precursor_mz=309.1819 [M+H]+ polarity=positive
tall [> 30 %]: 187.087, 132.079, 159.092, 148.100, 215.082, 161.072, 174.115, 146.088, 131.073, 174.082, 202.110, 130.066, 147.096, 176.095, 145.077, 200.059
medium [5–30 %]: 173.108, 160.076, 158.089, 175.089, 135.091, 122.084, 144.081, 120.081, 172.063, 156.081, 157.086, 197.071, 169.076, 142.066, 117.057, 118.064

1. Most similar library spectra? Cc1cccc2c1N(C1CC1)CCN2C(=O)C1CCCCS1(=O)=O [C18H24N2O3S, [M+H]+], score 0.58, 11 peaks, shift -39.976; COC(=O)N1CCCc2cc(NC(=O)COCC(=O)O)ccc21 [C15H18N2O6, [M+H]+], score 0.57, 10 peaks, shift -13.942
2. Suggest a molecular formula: C16H24N2O4
3. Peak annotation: 187.087 C11H11N2O+, 159.092 C10H11N2+, 148.100 C9H12N2+
4. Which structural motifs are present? amide, methoxy, benzene ring
5. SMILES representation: c1c(C)c(NC(=O)C(C)OC)cc(C)c1NC(=O)C(C)OC
6. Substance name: 2-methoxy-N-[4-(2-methoxypropanamido)-2,5-dimethylphenyl]propanamide
7. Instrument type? Bruker timsTOF Pro 2
8. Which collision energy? 60 eV
9. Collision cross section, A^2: 181.1
